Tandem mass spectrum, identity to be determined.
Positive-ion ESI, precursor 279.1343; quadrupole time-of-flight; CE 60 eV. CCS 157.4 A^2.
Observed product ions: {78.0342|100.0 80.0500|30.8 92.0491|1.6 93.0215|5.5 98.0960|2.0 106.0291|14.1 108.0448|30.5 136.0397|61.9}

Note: [M+H]+ assumed; M = 279.1343 - 1.0073 = 278.1270 Da.
Mass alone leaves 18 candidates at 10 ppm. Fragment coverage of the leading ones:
C14H18N2O4 +1.3 ppm, 100%
C12H20F2N2OS +2.1 ppm, 69%
C15H14N6 -3.5 ppm, 75%
C8H19N6O3P +5.0 ppm, 69%
C12H15FN6O -7.6 ppm, 100%
Coverage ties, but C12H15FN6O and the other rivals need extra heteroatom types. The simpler C14H18N2O4 is right (+1.3 ppm; RDBE 7).
Breaking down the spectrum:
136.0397 C7H6NO2+, loss of C7H13NO2
108.0448 C6H6NO+, loss of C8H13NO3
106.0291 C6H4NO+, loss of C8H15NO3
80.0500 C5H6N+, loss of C9H13NO4
78.0342 C5H4N+, loss of C9H15NO4
Substructure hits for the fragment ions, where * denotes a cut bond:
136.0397 *C(=O)c1cccnc1OC
108.0448 *c1cccnc1OC
106.0291 *c1cccnc1OC
80.0500 *c1cccnc1*
The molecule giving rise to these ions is COc1ncccc1C(=O)NC1(C(=O)O)CCCCC1 (C14H18N2O4).
